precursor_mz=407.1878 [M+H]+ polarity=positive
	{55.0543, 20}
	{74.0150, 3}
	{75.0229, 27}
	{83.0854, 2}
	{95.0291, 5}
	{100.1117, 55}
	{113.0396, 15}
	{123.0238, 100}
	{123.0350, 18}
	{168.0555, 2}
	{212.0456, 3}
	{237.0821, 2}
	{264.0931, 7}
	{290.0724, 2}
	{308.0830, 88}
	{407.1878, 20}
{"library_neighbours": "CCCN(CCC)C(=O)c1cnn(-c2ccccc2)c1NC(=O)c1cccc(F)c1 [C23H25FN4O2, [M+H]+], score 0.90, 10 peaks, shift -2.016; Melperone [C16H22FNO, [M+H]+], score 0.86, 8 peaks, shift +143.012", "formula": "C23H23FN4O2", "fragments": "308.0830 C17H11FN3O2+, 123.0238 C7H4FO+, 100.1117 C6H14N+", "smiles": "O=C(Nc1c(C(=O)N2CCCCCC2)cnn1-c1ccccc1)c1cccc(F)c1", "instrument": "Orbitrap ID-X, MSn scans merged into one pseudo-MS2", "collision_energy": "stepped or merged NCE 15/20/40/60"}
